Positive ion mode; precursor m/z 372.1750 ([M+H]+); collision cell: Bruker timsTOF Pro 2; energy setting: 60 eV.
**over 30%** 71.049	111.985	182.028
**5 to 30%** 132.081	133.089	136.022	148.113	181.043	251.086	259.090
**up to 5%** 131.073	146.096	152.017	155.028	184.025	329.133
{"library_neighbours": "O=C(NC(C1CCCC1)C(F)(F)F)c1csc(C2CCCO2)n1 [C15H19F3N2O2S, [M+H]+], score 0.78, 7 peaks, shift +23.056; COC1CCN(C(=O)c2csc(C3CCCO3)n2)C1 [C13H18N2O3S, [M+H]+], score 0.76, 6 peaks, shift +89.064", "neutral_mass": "371.1667", "candidate_formulas": "C20H25N3O2S (+2.6 ppm), C17H29ClF3NS (+4.3 ppm), C15H26ClN7S (+4.9 ppm), C17H23F2N3O4 (+5.6 ppm); 69 CHNOPSFCl formulas within 10 ppm", "formula": "C20H25N3O2S", "precursor_ion": "C20H26N3O2S+", "groups": "amide, aniline nitrogen, benzene ring, piperazine, thiazole", "name": "1-(2,3-dimethylphenyl)-4-[2-(oxolan-2-yl)-1,3-thiazole-4-carbonyl]piperazine", "smiles": "Cc1cccc(N2CCN(C(=O)c3csc(C4CCCO4)n3)CC2)c1C"}
